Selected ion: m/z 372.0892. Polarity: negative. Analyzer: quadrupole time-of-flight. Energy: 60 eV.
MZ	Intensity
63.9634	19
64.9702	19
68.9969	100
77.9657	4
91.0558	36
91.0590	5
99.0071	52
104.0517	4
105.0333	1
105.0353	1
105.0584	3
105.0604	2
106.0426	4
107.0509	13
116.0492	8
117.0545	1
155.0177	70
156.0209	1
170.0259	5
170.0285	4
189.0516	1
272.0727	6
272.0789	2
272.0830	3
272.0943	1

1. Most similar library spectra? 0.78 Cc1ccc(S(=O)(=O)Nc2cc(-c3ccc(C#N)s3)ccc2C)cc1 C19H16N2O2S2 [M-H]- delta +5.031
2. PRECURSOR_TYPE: [M-H]-
3. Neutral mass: 373.0959
4. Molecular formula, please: C17H18F3NO3S
5. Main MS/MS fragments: 155.0177 C7H7O2S-, 99.0071 C2H2F3O-, 91.0558 C7H7-, 68.9969 CF3-, 63.9634 O2S-
6. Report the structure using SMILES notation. O(Cc1ccc(CNS(=O)(=O)c2ccc(C)cc2)cc1)CC(F)(F)F
